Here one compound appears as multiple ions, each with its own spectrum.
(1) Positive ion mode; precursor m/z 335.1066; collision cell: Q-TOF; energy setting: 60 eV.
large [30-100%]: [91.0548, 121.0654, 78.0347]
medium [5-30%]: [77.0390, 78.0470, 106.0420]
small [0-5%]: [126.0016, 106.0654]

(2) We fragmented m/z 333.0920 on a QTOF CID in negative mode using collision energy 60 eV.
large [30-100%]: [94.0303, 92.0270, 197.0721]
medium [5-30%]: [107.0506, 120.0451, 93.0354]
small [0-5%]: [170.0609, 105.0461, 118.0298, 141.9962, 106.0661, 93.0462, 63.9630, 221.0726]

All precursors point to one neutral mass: 334.0993 from 335.1066 as [M+H]+, 334.0993 from 333.0920 as [M-H]-.
Q: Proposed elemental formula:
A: C16H18N2O4S
Q: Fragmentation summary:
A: from the [M+H]+ precursor, 121.0654 C8H9O+; 91.0548 C7H7+; 78.0470 C6H6+; 78.0347 C5H4N+; 77.0390 C6H5+
Q: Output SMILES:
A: O(C)c1cccc(CNC(=O)C(C)S(=O)(=O)c2ccccn2)c1
